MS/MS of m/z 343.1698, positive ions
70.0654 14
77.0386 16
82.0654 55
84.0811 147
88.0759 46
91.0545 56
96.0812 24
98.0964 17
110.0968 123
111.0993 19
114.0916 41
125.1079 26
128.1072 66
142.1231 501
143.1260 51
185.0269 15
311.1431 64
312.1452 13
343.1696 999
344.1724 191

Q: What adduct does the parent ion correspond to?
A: [M+H]+
Q: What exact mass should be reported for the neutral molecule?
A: 342.1613
Q: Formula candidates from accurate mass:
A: C9H26N8O2S2 (+1.5 ppm), C12H25F2N4O3P (-2.1 ppm), C16H26N2O4S (+3.5 ppm), C12H26N2O9 (-3.8 ppm), C21H26O2S (-8.3 ppm); 54 CHNOPSFCl formulas within 10 ppm
Q: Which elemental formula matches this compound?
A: C16H26N2O4S
Q: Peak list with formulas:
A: 311.1431 C15H23N2O3S+, 142.1231 C8H16NO+, 128.1072 C7H14NO+, 110.0968 C7H12N+, 84.0811 C5H10N+
Q: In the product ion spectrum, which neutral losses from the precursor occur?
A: CH4O (methanol) to 311.1431
Q: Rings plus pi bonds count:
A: 5
Q: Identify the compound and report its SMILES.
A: COCCN1CCCC1CNS(=O)(=O)c1cc(C)ccc1OC
Q: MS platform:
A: Bruker timsTOF Pro 2
Q: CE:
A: stepped 20/40/60 eV
Q: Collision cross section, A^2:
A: 178.5
